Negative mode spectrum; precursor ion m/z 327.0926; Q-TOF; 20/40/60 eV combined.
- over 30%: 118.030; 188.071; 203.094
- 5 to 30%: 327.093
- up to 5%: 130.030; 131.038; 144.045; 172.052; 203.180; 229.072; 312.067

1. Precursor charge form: [M-H]-
2. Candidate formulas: C14H10F2N8 (+0.7 ppm), C16H16N4O2S (+1.5 ppm), C12H24O6S2 (-4.7 ppm), C16H13FN4O3 (+8.3 ppm), C9H17FN4O8 (-9.6 ppm); 72 CHNOPSFCl formulas within 10 ppm
3. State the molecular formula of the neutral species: C16H16N4O2S
4. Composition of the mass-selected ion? C16H15N4O2S-
5. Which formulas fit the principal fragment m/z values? 203.094 C10H11N4O-, 172.052 C9H6N3O-
6. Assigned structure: COc1ccc(-c2nc(CNC(=O)Cc3cccs3)n[nH]2)cc1
7. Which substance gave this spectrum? N-{[5-(4-methoxyphenyl)-1H-1,2,4-triazol-3-yl]methyl}-2-(thiophen-2-yl)acetamide
